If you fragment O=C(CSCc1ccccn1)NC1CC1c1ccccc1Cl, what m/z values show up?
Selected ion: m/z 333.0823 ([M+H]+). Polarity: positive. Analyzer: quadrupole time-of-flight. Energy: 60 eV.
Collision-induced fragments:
Large [30-100%]: 92.0498; 124.0222
Medium [5-30%]: 78.0341; 80.0498; 93.0574; 115.0552; 116.0624; 122.0067; 138.0380
Small [0-5%]: 65.0389; 117.0616
